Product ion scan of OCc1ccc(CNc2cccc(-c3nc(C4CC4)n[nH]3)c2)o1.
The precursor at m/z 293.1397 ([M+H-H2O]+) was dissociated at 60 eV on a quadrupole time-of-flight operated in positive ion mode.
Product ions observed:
'76.020': 34 "C5H2N+"
'77.038': 100 "C6H5+"
'79.056': 18 "C6H7+"
'80.052': 29
'82.066': 25 "C5H8N+"
'84.081': 14 "C5H10N+"
'92.050': 23 "C6H6N+"
'93.057': 28 "C6H7N+"
'98.099': 85
'106.066': 19 "C7H8N+"
'114.090': 26
'119.045': 5
'125.082': 22
'158.084': 11
Ion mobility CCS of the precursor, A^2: 173.3
